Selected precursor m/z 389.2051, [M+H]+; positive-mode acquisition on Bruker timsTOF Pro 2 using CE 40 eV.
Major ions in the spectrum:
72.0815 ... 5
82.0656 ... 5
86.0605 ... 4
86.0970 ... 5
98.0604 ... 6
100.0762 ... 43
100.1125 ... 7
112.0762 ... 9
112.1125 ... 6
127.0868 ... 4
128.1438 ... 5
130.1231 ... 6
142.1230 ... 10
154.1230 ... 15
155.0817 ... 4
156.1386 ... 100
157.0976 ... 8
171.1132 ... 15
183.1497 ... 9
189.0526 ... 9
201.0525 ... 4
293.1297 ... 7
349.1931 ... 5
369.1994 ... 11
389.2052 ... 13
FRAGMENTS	369.1994 C19H27F2N2O3+, 189.0526 C9H8F3O+, 171.1132 C8H15N2O2+, 156.1386 C9H18NO+, 154.1230 C9H16NO+, 142.1230 C8H16NO+, 112.0762 C6H10NO+, 100.0762 C5H10NO+
FORMULA	C19H27F3N2O3
RDBE	6
GROUPS	amide, tertiary amine, benzene ring, morpholine, trifluoromethyl
NAME	2-[2-methyl-4-(trifluoromethyl)phenoxy]-N-{[4-(2-methylpropyl)morpholin-2-yl]methyl}acetamide
SMILES	Cc1cc(C(F)(F)F)ccc1OCC(=O)NCC1CN(CC(C)C)CCO1
